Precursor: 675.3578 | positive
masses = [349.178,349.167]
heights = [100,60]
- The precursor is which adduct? [2M+Na]+
- Which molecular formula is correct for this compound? C17H22N6O
- Rings/DBs: 10
- Instrument: Bruker timsTOF Pro 2
- Collision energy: 60 eV
- CCS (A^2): 255.2
